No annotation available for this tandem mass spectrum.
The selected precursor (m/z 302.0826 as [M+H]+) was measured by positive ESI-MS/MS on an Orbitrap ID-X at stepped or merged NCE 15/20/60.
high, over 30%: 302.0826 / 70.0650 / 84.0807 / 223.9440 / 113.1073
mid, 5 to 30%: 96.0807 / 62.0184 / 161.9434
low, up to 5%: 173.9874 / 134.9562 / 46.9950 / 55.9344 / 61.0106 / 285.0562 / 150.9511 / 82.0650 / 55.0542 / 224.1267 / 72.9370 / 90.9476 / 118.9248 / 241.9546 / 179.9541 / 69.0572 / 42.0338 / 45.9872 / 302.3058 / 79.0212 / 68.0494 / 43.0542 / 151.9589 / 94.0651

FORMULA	C13H17Cl2N3O
SMILES	NCC1CCN(CC(=O)Nc2cc(Cl)ccc2Cl)C1
